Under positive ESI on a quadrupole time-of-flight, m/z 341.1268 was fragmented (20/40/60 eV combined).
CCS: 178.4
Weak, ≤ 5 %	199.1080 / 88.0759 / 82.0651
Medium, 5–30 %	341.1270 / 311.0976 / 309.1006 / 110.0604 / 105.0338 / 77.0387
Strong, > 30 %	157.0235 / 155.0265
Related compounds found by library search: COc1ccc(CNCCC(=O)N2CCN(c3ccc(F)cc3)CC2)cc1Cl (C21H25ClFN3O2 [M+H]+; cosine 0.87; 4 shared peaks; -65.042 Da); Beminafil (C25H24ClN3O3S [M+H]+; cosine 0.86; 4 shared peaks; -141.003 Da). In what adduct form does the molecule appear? [M+H]+. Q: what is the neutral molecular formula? C16H21ClN2O4. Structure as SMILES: COCCN1CC(C(=O)NCc2ccc(OC)c(Cl)c2)CC1=O.
